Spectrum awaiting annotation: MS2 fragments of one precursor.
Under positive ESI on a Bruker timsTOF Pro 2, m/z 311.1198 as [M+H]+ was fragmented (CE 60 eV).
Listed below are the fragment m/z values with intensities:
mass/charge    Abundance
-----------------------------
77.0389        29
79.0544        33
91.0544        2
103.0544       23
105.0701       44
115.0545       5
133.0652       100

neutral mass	310.1118
diagnostic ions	91.0544 = benzyl/tropylium, 77.0389 = phenyl
formula	C18H15FN2O2
smiles	O=c1[nH]c(CCc2ccc3c(c2)CCO3)nc2cc(F)ccc12
name	2-[2-(2,3-dihydro-1-benzofuran-5-yl)ethyl]-7-fluoro-3,4-dihydroquinazolin-4-one
